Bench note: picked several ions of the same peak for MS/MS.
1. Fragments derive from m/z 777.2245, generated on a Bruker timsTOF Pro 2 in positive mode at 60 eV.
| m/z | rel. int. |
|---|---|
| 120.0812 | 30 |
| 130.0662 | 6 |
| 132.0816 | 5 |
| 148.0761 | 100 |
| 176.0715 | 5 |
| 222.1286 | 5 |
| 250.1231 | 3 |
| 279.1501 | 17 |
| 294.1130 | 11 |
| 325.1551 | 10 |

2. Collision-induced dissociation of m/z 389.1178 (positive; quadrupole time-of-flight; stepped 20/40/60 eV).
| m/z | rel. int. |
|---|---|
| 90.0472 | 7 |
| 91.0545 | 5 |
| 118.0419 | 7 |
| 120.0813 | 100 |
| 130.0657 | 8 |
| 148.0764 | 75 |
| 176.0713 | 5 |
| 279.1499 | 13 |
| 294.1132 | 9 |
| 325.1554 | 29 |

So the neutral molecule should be 388.1086 from 777.2245 as [2M+H]+; 388.1105 from 389.1178 as [M+H]+.
formula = C19H20N2O5S
fragments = from the [M+H]+ precursor, 148.0764 C9H10NO+; 130.0657 C9H8N+; 120.0813 C8H10N+; 118.0419 C8H6O+; 90.0472 C7H6+
smiles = CNC(=O)c1ccc(CS(=O)(=O)N2CCc3ccccc3C2C(=O)O)cc1
